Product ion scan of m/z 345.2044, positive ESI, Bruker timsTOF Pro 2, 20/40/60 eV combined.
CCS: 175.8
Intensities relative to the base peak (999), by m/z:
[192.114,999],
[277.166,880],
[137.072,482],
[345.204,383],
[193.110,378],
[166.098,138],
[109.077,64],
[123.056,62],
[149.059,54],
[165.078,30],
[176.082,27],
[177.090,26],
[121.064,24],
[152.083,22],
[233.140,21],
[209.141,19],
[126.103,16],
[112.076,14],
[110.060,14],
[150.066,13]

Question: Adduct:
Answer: [M+H]+
Question: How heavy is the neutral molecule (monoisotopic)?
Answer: 344.1961
Question: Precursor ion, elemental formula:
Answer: C17H25N6O2+
Question: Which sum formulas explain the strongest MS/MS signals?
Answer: 277.166 C14H21N4O2+, 193.110 C9H13N4O+, 192.114 C10H14N3O+, 166.098 C8H12N3O+, 137.072 C7H9N2O+
Question: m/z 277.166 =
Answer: C14H21N4O2+
Question: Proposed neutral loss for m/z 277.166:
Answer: C3H4N2
Question: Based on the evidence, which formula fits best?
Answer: C17H24N6O2
Question: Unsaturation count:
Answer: 9
Question: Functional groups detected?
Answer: amide, methoxy, aniline nitrogen, piperazine, pyrazole, pyrimidine
Question: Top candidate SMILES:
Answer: Cc1cc(OC)nc(N2CCN(C(=O)CCCn3cccn3)CC2)n1
